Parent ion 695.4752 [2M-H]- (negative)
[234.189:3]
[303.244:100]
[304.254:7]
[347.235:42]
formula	C20H32N2O3
fragments	347.235 C20H31N2O3-; 303.244 C19H31N2O-
smiles	CC(C(=O)O)C(=O)N1CCN(CCC23CC4CC(CC(C4)C2)C3)CC1
instrument	Bruker timsTOF Pro 2
collision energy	stepped 20/40/60 eV
ccs	269.9
